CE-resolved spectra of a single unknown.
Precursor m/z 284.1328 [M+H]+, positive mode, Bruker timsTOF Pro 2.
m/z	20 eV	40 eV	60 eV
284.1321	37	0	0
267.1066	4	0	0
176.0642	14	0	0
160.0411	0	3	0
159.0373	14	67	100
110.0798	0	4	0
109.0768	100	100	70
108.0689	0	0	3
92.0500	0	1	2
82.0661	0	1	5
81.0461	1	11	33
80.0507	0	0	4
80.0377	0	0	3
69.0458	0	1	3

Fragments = 176.0642 C6H8F2N3O+; 159.0373 C6H5F2N2O+
Formula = C12H15F2N5O
Smiles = CCC(NC(=O)c1cc(C(F)F)n(C)n1)c1ncc[nH]1
